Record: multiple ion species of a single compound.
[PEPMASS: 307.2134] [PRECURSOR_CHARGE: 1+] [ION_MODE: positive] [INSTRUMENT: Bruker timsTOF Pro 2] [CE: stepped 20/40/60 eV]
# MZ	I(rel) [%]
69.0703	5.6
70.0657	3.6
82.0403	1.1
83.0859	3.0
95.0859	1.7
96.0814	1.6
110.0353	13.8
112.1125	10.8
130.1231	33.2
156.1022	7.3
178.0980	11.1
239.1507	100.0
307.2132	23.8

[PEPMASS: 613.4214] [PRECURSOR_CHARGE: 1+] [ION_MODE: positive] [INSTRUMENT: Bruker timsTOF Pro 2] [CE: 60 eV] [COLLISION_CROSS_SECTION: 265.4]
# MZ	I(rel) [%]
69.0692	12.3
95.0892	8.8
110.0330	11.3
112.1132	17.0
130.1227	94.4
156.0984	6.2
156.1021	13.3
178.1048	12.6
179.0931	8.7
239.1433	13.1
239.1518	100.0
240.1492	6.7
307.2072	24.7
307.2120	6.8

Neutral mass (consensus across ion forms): 306.2061 from 307.2134 as [M+H]+, 306.2071 from 613.4214 as [2M+H]+
FORMULA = C16H26N4O2
FRAGMENTS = from the [M+H]+ precursor, 239.1507 C11H19N4O2+, 178.0980 C9H12N3O+, 130.1231 C7H16NO+, 112.1125 C7H14N+, 110.0353 C4H4N3O+
SMILES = CC(C1CC1)n1cc(NC(=O)N2CCC(C)(CO)CC2)cn1
